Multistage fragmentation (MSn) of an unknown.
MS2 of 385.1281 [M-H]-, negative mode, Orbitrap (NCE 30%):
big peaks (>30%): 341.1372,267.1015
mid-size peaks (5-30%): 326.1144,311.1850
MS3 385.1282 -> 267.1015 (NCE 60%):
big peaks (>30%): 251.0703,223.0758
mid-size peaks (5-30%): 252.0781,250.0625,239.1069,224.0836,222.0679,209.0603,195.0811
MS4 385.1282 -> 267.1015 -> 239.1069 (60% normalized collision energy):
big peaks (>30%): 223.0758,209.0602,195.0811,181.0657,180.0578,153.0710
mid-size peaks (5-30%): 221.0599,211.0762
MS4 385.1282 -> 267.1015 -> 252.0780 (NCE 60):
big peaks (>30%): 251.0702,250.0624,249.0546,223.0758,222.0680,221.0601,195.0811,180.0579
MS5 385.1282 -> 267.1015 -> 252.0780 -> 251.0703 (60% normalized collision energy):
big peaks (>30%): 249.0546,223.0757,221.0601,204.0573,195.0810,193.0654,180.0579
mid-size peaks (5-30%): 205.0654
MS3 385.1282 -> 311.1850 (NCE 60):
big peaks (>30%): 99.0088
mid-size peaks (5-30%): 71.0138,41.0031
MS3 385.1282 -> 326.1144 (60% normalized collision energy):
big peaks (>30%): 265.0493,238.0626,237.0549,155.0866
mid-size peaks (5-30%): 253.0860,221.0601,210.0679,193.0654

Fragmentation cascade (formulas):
C21H21O7- -(C4H6O4)-> C17H15O3- -(CO)-> C16H15O2-
C21H21O7- -(C4H6O4)-> C17H15O3- -(CH3)-> C16H12O3- -(H)-> C16H11O3-
C21H21O7- -(C2H3O2)-> C19H18O5-
Give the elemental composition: C21H22O7
State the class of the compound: Lipids and lipid-like molecules > Steroids and steroid derivatives > Oxasteroids and derivatives
Give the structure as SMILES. C1(COC)OC(=O)c2coc3c2C1(C)C1=C(C3=O)C2CCC(=O)C2(C)CC1O
